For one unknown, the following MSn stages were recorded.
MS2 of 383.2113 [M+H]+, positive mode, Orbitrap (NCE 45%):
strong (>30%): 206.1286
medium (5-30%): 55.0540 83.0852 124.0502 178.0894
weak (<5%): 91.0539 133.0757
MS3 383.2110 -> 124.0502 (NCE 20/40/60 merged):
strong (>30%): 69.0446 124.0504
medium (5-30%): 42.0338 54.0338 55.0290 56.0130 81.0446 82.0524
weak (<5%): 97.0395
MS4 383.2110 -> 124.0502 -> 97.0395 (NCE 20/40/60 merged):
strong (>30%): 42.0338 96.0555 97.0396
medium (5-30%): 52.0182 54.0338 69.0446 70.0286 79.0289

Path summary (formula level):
C18H31N4O3S+ -(C13H25NO2S)-> C5H6N3O+ -(CHN)-> C4H5N2O+
{"formula": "C18H30N4O3S", "smiles": "O=S(C)(=O)CC1CCCN(C(=O)Nc2cn(C)nc2C2CCCCC2)C1"}
